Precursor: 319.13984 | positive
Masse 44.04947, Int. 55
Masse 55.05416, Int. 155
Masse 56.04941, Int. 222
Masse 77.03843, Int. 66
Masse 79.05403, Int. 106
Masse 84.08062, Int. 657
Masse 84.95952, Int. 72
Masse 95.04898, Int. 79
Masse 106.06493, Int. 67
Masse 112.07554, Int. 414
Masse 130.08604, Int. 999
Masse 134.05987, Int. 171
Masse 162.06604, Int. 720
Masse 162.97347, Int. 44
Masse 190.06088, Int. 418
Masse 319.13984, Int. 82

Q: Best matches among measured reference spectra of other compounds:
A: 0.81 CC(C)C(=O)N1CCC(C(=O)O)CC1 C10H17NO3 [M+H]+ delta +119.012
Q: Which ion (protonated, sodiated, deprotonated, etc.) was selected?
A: [M+H]+
Q: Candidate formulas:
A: C15H18N4O4 (-0.8 ppm), C10H19ClN8O2 (+1.9 ppm), C16H19FN4S (+3.5 ppm), C16H14N8 (-5.0 ppm); 23 CHNOPSFCl formulas within 5 ppm
Q: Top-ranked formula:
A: C15H18N4O4
Q: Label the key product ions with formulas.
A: 190.06088 C9H8N3O2+; 162.06604 C8H8N3O+; 134.05987 C8H8NO+; 130.08604 C6H12NO2+; 112.07554 C6H10NO+; 84.08062 C5H10N+; 56.04941 C3H6N+; 55.05416 C4H7+
Q: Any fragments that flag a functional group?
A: 84.08062 = tetrahydropyridinium (piperidine type)
Q: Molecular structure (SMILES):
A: Cc1nc2cc[nH]n2c(=O)c1CC(=O)N1CCCC(C(=O)O)C1
Q: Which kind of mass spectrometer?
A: Orbitrap ID-X, MSn scans merged into one pseudo-MS2
Q: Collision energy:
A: merged NCE 15/20/40/60
